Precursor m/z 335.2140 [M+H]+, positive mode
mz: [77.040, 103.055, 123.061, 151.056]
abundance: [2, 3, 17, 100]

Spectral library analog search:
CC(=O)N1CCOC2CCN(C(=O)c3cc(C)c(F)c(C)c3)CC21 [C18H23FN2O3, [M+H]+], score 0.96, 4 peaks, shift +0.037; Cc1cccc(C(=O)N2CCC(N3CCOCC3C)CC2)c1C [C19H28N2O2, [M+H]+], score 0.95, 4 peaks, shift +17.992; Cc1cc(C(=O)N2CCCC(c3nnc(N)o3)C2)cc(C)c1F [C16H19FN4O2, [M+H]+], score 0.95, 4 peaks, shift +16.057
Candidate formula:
C19H27FN2O2
Structure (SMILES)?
Cc1cc(C(=O)N2CCC(C3CC(N)CCO3)CC2)cc(C)c1F
MS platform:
Bruker timsTOF Pro 2
Energy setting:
40 eV
Collision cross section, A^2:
185.6
